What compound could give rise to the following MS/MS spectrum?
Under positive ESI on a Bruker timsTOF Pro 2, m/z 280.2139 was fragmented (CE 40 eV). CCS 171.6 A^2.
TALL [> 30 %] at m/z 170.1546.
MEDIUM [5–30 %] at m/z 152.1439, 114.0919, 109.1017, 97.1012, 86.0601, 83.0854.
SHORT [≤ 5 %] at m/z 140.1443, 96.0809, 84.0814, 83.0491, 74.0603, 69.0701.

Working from [M+H]+: M = 280.2139 - 1.0073 = 279.2066 Da.
6 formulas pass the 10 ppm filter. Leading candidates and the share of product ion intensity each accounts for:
C11H26FN5O2 -1.5 ppm, 86%
C14H25N5O +2.6 ppm, 100%
C12H30N3O2P -3.4 ppm, 86%
C11H29N5OS -9.5 ppm, 86%
The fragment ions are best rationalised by C14H25N5O (delta +2.6 ppm, RDBE 5).
Working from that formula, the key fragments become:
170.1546 C10H20NO+, loss of C4H6N4
152.1439 C10H18N+, loss of C4H8N4O
140.1443 C9H18N+, loss of C5H8N4O
114.0919 C6H12NO+, loss of C8H14N4
109.1017 C8H13+, loss of C6H13N5O
97.1012 C7H13+, loss of C7H13N5O
96.0809 C6H10N+, loss of C8H16N4O
86.0601 C4H8NO+, loss of C10H18N4
83.0854 C6H11+, loss of C8H15N5O
Substructure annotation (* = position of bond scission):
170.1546 *CN1CCC(C(C)(C)C)C(O)C1
152.1439 *CN1CCC(C(C)(C)C)C(*)C1
140.1443 *C1CN(*)CCC1C(C)(C)C
114.0919 *CN1CCC(*)C(O)C1
Candidate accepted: C(c1nnnn1C1CC1)N1CCC(C(C)(C)C)C(O)C1, C14H25N5O.
